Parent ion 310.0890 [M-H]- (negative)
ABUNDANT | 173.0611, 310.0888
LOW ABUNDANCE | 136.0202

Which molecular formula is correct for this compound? C18H14FNO3. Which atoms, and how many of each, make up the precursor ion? C18H13FNO3-. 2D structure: Cc1ccc2c(=O)cc(C(=O)Nc3ccc(F)cc3)oc2c1C. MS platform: Bruker timsTOF Pro 2. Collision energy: 20 eV. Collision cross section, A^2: 174.1.
